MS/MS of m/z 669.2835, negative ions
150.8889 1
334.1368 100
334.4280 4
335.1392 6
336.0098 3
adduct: [2M-H]-
neutral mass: 335.1445
formula: C17H19F2N3O2
fragments: 334.1368 C17H18F2N3O2-
instrument: Bruker timsTOF Pro 2
collision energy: 40 eV
ccs: 257.2
